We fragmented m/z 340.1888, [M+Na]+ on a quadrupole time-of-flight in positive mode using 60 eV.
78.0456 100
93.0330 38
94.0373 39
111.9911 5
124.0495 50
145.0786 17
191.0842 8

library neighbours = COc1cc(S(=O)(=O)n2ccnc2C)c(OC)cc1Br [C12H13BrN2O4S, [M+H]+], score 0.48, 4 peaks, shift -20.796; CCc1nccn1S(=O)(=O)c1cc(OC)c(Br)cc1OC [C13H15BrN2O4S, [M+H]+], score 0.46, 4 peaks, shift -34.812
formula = C19H27NO3
rdbe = 7
smiles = CC(C)(C)OC(C(=O)N1CC2(CCOCC2)C1)c1ccccc1
name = 2-(tert-butoxy)-1-{7-oxa-2-azaspiro[3.5]nonan-2-yl}-2-phenylethan-1-one
